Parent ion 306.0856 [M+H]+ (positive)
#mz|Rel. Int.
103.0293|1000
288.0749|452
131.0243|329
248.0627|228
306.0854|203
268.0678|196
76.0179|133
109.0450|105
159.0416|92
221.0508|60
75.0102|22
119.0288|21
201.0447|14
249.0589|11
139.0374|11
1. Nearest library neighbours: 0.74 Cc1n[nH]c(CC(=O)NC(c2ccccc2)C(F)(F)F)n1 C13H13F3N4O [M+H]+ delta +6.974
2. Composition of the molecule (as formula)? C15H10F3N3O
3. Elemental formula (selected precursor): C15H11F3N3O+
4. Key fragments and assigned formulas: 288.0749 C15H9F3N3+, 131.0243 C7H3N2O+, 103.0293 C6H3N2+
5. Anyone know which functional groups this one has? amide; nitrile; benzene ring; pyridine; trifluoromethyl
6. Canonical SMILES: Cc1c(NC(=O)c2ccc(C#N)cn2)cccc1C(F)(F)F
7. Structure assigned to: 5-cyano-N-[2-methyl-3-(trifluoromethyl)phenyl]pyridine-2-carboxamide
8. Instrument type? Bruker timsTOF Pro 2
9. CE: stepped 20/40/60 eV
10. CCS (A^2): 169.4
